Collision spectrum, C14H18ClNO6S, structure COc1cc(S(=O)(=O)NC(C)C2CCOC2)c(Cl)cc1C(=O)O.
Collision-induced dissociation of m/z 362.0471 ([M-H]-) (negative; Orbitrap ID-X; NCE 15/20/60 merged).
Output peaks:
strong (>30%): 318.0566
medium (5-30%): 63.9619 64.9697 142.9898
weak (<5%): 125.9872 126.9950 140.9982 156.0215 178.0537 362.0467
